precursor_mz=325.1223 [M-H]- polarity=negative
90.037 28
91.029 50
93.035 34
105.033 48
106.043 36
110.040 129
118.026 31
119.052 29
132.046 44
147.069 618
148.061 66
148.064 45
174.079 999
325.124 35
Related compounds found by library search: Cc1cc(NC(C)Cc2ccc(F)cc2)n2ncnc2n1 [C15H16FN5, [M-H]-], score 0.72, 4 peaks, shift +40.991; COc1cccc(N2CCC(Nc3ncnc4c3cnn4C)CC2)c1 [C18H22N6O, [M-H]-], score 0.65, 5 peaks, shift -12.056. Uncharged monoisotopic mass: 326.1291. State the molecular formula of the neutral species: C16H15FN6O. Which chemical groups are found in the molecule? lactam, benzene ring, pyrazole, pyrimidine, aryl fluoride. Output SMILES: Cn1ncc2c(NC3CCN(c4ccccc4F)C3=O)ncnc21. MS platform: Bruker timsTOF Pro 2. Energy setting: 40 eV. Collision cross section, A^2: 179.7.
